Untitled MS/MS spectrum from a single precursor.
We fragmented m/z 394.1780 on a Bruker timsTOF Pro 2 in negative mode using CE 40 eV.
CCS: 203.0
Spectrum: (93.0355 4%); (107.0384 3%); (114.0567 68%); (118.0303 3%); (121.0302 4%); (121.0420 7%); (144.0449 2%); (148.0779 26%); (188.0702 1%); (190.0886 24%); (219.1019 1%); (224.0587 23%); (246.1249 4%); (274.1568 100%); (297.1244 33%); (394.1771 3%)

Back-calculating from [M-H]-, 394.1780 + 1.0073 yields a neutral mass of 395.1853 Da.
With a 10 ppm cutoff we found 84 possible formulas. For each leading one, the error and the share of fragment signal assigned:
C22H25N3O4 +1.9 ppm, 100%
C18H29F3NO3P +4.0 ppm, 99%
C13H30N7O3PS -4.0 ppm, 99%
Scoring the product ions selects C22H25N3O4 (mass error +1.9 ppm, RDBE 12).
Product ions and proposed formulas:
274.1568 C15H20N3O2-, loss of C7H4O2
246.1249 C13H16N3O2-, loss of C9H8O2
190.0886 C11H12NO2-, loss of C11H12N2O2
148.0779 C9H10NO-, loss of C13H14N2O3
121.0420 C6H5N2O-, loss of C16H19NO3
121.0302 C7H5O2-, loss of C15H19N3O2
118.0303 C7H4NO-, loss of C15H20N2O3
93.0355 C6H5O-, loss of C16H19N3O3
Substructure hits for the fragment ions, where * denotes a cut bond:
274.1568 *N1CCCC1C(=O)NCc1ccc(OCC2CC2)nc1
190.0886 *C1CCCN1C(=O)c1ccccc1O
148.0779 *c1ccc(OCC2CC2)nc1
121.0420 *NCc1ccc(O*)nc1
Hence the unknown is O=C(NCc1ccc(OCC2CC2)nc1)C1CCCN1C(=O)c1ccccc1O, corresponding to C22H25N3O4.
